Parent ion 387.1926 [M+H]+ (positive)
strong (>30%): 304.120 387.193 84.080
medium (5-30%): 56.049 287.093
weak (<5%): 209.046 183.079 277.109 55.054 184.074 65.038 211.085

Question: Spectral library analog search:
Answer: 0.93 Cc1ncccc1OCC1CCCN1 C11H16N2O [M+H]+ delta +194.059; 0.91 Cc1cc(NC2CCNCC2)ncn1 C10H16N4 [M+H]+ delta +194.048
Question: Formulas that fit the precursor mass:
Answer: C22H22N6O (-0.5 ppm), C19H31O6P (-1.3 ppm), C16H32FO7P (-4.3 ppm); 42 CHNOPSFCl formulas within 5 ppm
Question: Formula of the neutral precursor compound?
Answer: C22H22N6O
Question: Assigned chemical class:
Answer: Benzenoids > Benzene and substituted derivatives > Diphenylethers
Question: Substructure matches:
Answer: secondary amine; benzene ring; piperidine; pyrazole; pyrimidine
Question: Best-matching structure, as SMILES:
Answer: Nc1ncnc2c1c(-c1ccc(Oc3ccccc3)cc1)nn2C1CCCNC1
Question: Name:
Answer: Btk inhibitor 1
Question: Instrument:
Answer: Orbitrap ID-X
Question: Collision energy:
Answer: NCE 20/45/60 merged
